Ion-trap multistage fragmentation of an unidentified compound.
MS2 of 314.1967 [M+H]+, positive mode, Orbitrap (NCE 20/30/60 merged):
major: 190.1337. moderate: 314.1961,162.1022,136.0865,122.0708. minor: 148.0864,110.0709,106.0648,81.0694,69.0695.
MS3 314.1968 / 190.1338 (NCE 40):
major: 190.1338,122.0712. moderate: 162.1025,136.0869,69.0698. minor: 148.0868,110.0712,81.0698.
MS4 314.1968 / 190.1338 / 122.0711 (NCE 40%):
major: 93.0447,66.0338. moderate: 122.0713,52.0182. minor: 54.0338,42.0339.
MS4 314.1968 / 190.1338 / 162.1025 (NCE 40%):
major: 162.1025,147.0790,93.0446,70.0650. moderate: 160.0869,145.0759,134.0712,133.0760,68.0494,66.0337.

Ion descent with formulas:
C17H24N5O+, minus C6H8N2O gives C11H16N3+, minus C5H8 gives C6H8N3+
C17H24N5O+, minus C6H8N2O gives C11H16N3+, minus C2H4 gives C9H12N3+
Q: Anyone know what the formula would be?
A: C17H23N5O
Q: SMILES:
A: c1(C)ncnc(OCC2CCN(c3cc(C)ncn3)CC2)c1C
